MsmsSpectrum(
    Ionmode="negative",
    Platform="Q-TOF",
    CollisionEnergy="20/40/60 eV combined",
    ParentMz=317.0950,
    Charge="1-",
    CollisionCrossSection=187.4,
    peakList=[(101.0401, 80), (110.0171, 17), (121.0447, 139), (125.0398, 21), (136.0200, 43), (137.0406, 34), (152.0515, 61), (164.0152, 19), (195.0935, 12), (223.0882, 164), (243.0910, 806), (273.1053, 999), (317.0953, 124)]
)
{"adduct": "[M-H]-", "neutral_mass": "318.1016", "precursor_ion": "C16H14FN2O4-", "fragments": "273.1053 C15H14FN2O2-; 223.0882 C14H11N2O-; 152.0515 C8H7FNO-; 137.0406 C8H6FO-; 121.0447 C8H6F-; 101.0401 C8H5-", "neutral_losses": "CO2 (carbon dioxide) to 273.1053", "formula": "C16H15FN2O4", "rdbe": "10", "groups": "carboxylic acid; amide; methoxy; benzene ring; pyridine; aryl fluoride", "smiles": "COc1ccc(C(C)NC(=O)c2ccnc(C(=O)O)c2)cc1F"}
